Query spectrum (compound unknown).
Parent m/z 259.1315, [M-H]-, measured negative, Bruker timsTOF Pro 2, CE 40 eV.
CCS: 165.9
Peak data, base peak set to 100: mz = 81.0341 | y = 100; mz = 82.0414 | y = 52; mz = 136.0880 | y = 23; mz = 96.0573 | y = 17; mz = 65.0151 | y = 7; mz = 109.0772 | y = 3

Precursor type [M-H]-; M(neutral) = 259.1315 + 1.0073 = 260.1388 Da.
Elemental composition C12H16N6O (+0.8 ppm, RDBE 8), picked from 14 formulas within 10 ppm.
Going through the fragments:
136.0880 C7H10N3-, loss of C5H5N3O
96.0573 C4H6N3-, loss of C8H9N3O
82.0414 C3H4N3-, loss of C9H11N3O
65.0151 C3HN2-, loss of C9H14N4O
Likely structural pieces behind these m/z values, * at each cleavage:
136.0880 *Nc1ccnn1CC1CC1
96.0573 *Nc1ccn(C)n1
Our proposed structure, Cn1ccc(NC(=O)Nc2ccnn2CC2CC2)n1, matches the formula C12H16N6O.
